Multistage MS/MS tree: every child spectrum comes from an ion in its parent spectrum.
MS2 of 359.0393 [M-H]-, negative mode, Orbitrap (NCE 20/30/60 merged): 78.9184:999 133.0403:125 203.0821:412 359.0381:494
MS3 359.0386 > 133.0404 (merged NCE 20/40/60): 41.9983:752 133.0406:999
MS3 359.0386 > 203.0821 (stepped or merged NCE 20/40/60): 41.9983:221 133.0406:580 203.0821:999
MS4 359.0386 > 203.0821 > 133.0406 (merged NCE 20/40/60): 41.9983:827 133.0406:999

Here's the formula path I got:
C17H16BrN2O2- -(C10H11BrO)-> C7H5N2O-
C17H16BrN2O2- -(C6H5Br)-> C11H11N2O2- -(C4H6O)-> C7H5N2O-
FORMULA: C17H17BrN2O2
SMILES: CCCC(=O)Nc1cccc(NC(=O)c2ccccc2Br)c1
